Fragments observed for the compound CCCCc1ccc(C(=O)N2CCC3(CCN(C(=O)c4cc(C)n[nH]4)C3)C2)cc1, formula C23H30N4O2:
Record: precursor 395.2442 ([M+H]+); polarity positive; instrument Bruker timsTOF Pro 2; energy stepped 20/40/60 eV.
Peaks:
# big peaks (> 30 %)
395.2447 [C23H31N4O2+] 161.0968 [C11H13O+]
# mid-size peaks (5–30 %)
287.2117 [C18H27N2O+] 109.0399 [C5H5N2O+] 91.0543 [C7H7+]
# small peaks (≤ 5 %)
133.1016 [C10H13+] 105.0701 [C8H9+]
